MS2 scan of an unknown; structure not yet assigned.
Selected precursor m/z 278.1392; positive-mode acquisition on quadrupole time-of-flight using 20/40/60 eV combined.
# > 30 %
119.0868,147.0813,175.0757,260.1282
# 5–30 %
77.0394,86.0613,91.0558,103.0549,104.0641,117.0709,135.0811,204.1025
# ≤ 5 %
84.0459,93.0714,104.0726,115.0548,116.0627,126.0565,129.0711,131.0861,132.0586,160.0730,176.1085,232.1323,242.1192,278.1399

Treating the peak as [M+H]+ leaves a neutral of 278.1392 - 1.0073 = 277.1319 Da.
Exam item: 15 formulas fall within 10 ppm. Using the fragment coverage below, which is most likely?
C15H19NO4 +1.9 ppm, 97%
C9H20N5O3P +5.6 ppm, 96%
C10H19F4NO3 +6.6 ppm, 67%
C13H16FN5O -7.1 ppm, 74%
C8H16FN7O3 +7.4 ppm, 97%
Result: C15H19NO4 (+1.9 ppm, RDBE 7). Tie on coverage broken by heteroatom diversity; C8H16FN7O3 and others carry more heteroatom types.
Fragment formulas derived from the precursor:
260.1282 C15H18NO3+, loss of water (H2O)
204.1025 C12H14NO2+, loss of C3H6O2 (methyl acetate or propionic acid)
175.0757 C11H11O2+, loss of C4H9NO2
147.0813 C10H11O+, loss of C5H9NO3
135.0811 C9H11O+, loss of C6H9NO3
119.0868 C9H11+, loss of C6H9NO4
104.0641 C8H8+, loss of C7H12NO4
91.0558 C7H7+, loss of C8H13NO4; benzyl/tropylium
86.0613 C4H8NO+, loss of C11H12O3
Match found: C15H19NO4 / Cc1cc2c(cc1C)OC(C(=O)NCC(C)C(=O)O)C2
